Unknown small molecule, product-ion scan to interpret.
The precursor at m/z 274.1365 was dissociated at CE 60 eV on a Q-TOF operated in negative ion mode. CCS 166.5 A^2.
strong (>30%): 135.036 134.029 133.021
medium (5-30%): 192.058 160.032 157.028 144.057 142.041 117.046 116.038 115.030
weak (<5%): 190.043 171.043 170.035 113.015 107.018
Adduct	[M-H]-
Neutral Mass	275.1434
Precursor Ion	C15H17FN3O-
Formula	C15H18FN3O
Rdbe	8
Smiles	CN(C(=O)c1ccc2[nH]cnc2c1F)C1(C)CCCC1
